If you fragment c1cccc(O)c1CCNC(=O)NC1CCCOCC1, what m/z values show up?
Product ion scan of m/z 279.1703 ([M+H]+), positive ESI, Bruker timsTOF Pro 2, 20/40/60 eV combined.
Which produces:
77.0397[18%] <C6H5+>
79.0552[14%] <C6H7+>
81.0708[54%] <C6H9+>
91.0552[10%] <C7H7+>
93.0710[8%] <C7H9+>
99.0814[60%] <C6H11O+>
103.0551[23%] <C8H7+>
116.1076[74%] <C6H14NO+>
121.0657[100%] <C8H9O+>
138.0920[42%] <C8H12NO+>
164.0713[2%] <C9H10NO2+>
279.1711[18%] <C15H23N2O3+>
CCS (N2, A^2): 162.3
